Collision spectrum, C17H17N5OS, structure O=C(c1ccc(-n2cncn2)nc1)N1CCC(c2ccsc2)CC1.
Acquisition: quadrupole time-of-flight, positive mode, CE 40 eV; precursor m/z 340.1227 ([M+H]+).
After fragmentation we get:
146.0357 Th / 0.55; 148.0514 Th / 0.98; 166.0687 Th / 0.35; 168.0848 Th / 0.12; 173.0466 Th / 0.32; 194.0639 Th / 0.11; 313.1117 Th / 1.00; 340.1229 Th / 0.15
CCS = 195.0
